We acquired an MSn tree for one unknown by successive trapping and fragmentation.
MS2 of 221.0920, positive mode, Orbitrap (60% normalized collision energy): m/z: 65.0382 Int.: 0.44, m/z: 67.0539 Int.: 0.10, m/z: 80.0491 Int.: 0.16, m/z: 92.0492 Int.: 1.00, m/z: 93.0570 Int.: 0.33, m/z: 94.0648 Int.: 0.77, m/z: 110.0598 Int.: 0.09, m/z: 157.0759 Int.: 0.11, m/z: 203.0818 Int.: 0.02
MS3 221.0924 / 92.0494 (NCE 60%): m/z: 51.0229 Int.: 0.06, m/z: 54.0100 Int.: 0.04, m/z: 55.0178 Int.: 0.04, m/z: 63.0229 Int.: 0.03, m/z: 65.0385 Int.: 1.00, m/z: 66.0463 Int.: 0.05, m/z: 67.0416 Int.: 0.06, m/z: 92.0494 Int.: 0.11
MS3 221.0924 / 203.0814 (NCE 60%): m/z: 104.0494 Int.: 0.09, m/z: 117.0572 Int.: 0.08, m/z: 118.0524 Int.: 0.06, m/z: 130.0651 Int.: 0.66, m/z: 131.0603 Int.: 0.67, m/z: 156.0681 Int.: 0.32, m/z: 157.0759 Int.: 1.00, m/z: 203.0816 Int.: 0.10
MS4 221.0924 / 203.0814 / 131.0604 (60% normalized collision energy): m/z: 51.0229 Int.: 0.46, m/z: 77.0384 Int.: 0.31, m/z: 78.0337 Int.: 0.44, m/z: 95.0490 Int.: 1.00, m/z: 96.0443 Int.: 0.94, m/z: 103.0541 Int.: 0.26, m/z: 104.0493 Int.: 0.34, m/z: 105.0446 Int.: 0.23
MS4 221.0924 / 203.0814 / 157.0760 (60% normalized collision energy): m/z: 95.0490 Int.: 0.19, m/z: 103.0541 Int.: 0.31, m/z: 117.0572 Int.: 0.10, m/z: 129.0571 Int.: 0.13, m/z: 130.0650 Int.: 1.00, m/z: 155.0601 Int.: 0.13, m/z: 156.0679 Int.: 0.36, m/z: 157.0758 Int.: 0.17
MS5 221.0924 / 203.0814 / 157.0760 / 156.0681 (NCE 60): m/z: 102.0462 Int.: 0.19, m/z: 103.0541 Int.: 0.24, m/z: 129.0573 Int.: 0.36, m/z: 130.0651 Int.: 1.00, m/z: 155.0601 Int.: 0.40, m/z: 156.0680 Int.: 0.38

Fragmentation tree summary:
C11H13N2O3+, minus C5H7NO3 gives C6H6N+
C11H13N2O3+, minus H2O gives C11H11N2O2+, minus C3H4O2 gives C8H7N2+
C11H13N2O3+, minus H2O gives C11H11N2O2+, minus CH2O2 gives C10H9N2+, minus H gives C10H8N2+
1. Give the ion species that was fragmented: [M+H]+
2. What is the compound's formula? C11H12N2O3
3. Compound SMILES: O=C(O)C1CC(=O)N(Cc2cccnc2)C1
